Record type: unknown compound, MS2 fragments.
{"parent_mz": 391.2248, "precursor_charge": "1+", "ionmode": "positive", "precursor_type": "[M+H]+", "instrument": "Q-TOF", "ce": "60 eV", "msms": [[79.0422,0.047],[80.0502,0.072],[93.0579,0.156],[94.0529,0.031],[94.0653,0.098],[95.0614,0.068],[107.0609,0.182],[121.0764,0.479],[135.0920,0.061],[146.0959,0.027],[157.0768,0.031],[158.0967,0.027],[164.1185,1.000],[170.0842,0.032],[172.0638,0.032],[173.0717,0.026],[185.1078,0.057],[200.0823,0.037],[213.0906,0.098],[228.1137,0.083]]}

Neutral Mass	390.2168
Precursor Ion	C22H27N6O+
Fragments	164.1185 C9H14N3+; 121.0764 C7H9N2+; 107.0609 C6H7N2+
Formula	C22H26N6O
Rdbe	13
Groups	aniline nitrogen; urea; benzene ring; pyridine; piperazine; pyrazole
Smiles	CCc1c(NC(=O)N2CCN(c3ccncc3)CC2)cnn1-c1cccc(C)c1
